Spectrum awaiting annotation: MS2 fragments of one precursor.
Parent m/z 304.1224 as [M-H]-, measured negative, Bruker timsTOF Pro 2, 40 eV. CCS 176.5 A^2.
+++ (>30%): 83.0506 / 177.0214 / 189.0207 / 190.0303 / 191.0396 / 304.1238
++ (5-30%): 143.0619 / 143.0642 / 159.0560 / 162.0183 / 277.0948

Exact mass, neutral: 305.1295. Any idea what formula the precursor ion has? C16H19ClN3O-. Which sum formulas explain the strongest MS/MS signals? 191.0396 C10H8ClN2-, 177.0214 C9H6ClN2-, 83.0506 C5H7O-. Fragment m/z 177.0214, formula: C9H6ClN2-. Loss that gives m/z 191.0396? C6H11NO. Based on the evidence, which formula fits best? C16H20ClN3O. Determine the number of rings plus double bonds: 8. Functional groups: alcohol; secondary amine; benzene ring; pyrazole; aryl chloride. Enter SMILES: OCC1(CNCc2c[nH]nc2-c2ccc(Cl)cc2)CCC1.
